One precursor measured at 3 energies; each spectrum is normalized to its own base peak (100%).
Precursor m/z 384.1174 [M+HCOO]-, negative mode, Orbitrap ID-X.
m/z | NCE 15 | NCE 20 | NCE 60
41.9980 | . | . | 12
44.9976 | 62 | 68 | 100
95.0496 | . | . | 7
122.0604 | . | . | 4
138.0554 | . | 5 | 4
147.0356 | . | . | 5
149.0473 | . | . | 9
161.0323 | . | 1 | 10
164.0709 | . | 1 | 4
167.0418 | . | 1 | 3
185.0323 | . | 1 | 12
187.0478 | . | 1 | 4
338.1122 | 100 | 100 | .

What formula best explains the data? C16H16F3N3O2
Can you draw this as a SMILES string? C(F)(F)(F)c1ccnc(N2CC(NC(=O)c3cc(C)oc3C)C2)c1
